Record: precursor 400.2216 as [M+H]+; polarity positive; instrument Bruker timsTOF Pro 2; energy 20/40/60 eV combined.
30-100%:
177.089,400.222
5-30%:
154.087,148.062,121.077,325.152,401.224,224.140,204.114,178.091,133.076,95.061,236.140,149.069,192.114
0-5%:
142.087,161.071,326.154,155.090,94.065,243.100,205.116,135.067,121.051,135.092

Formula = C18H25N9O2
Smiles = c1(C2C(CNc3nc(N)nc4c3cnn4C)CC(=O)N2CCOC)cnn(C)c1
